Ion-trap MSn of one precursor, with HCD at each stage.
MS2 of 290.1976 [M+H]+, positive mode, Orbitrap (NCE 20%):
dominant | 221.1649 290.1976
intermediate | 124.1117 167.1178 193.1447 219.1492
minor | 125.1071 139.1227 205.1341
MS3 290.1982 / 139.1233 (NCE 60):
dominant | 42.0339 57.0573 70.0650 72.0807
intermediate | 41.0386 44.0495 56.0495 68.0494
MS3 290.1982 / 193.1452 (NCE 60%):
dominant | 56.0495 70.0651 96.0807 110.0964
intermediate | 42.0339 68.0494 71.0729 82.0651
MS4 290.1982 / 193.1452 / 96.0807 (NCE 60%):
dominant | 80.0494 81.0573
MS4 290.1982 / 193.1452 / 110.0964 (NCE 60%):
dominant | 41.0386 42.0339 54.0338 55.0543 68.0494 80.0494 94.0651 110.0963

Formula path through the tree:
C15H24N5O+, minus C7H9N3O gives C8H15N2+
C15H24N5O+, minus C5H7NO gives C10H17N4+, minus C4H7N3 gives C6H10N+
C15H24N5O+, minus C5H7NO gives C10H17N4+, minus C3H5N3 gives C7H12N+
MolecularFormula: C15H23N5O. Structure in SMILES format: O=C1C(N2CCCC(Cn3ccnn3)C2)CCN1C1CC1.
